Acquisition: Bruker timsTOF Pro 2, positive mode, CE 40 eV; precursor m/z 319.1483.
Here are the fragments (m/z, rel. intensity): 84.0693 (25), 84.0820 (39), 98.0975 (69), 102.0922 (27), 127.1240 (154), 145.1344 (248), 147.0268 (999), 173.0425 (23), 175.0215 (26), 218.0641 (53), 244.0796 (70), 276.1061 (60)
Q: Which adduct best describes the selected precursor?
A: [M+H]+
Q: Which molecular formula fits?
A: C17H22N2O2S
Q: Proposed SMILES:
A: CC(O)CN1CCN(C(=O)Cc2csc3ccccc23)CC1
